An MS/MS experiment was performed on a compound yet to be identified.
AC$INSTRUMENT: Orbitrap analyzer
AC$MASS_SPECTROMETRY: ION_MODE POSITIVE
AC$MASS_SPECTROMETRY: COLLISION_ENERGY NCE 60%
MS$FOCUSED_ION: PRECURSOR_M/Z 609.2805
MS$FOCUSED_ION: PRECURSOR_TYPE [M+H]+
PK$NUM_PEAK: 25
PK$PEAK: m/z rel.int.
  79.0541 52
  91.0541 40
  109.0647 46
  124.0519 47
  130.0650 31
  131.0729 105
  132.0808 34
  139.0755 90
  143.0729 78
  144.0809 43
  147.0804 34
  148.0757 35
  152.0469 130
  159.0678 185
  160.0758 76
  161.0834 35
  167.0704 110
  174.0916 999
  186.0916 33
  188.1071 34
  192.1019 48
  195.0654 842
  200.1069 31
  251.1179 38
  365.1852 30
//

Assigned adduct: [M+H]+. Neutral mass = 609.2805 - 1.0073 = 608.2732 Da.
Of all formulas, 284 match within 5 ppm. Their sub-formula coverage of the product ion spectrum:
C31H42F2N2O6S +0.1 ppm, 100%
C33H40N2O9 -0.3 ppm, 100%
C29H36F4N6O4 -0.3 ppm, 100%
Rather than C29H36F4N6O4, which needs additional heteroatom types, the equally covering C33H40N2O9 is selected (-0.3 ppm, RDBE 15).
Subformula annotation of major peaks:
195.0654 C10H11O4+, loss of C23H30N2O5
174.0916 C11H12NO+, loss of C22H29NO8
167.0704 C9H11O3+, loss of C24H30N2O6
159.0678 C10H9NO+, loss of C23H32NO8
152.0469 C8H8O3+, loss of C25H33N2O6
139.0755 C8H11O2+, loss of C25H30N2O7
131.0729 C9H9N+, loss of C24H32NO9
Output: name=reserpine; formula=C33H40N2O9; smiles=COC(=O)C1C2CC3c4[nH]c5cc(OC)ccc5c4CCN3CC2CC(OC(=O)c2cc(OC)c(OC)c(OC)c2)C1OC
Compound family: Alkaloids and derivatives > Yohimbine alkaloids
Primary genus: Rauvolfia
